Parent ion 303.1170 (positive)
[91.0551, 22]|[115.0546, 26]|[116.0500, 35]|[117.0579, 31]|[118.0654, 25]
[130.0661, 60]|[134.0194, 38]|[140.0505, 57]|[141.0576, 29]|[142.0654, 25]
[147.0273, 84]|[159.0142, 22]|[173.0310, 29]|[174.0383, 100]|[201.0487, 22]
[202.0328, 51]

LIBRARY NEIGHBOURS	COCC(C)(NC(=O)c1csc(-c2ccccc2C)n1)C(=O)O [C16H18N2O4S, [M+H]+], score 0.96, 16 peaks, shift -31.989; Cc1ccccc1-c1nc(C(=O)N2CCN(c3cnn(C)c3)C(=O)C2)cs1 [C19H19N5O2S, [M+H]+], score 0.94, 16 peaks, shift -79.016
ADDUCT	[M+H]+
FORMULA	C16H18N2O2S
GROUPS	amide; benzene ring; thiazole
SMILES	Cc1ccccc1-c1nc(C(=O)NC2(C)CCOC2)cs1
INSTRUMENT	Bruker timsTOF Pro 2
COLLISION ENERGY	60 eV
CCS	171.2
